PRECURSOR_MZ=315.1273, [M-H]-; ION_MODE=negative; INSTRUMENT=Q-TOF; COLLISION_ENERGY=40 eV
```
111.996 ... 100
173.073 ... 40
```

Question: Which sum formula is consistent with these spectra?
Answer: C18H21ClN2O
Question: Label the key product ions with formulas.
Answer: 173.073 C10H9N2O-, 111.996 C5H3ClN-
Question: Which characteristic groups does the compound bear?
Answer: amide; benzene ring; pyridine; aryl chloride
Question: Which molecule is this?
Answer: 3-chloro-N-(3,3-dimethyl-1-phenylbutan-2-yl)pyridine-4-carboxamide
Question: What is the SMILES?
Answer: c1cccc(CC(NC(=O)c2ccncc2Cl)C(C)(C)C)c1
